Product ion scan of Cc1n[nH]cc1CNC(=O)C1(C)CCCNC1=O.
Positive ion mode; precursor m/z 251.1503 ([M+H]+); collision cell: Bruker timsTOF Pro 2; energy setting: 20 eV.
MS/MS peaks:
high (above 30% of base peak): m/z 169.0981 [C8H13N2O2+] 157.0975 [C7H13N2O2+] 95.0611 [C5H7N2+]
mid (5-30%): m/z 140.0706 [C7H10NO2+] 112.0769 [C6H10NO+]
low (below 5%): m/z 158.0832
Ion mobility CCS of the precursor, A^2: 159.5
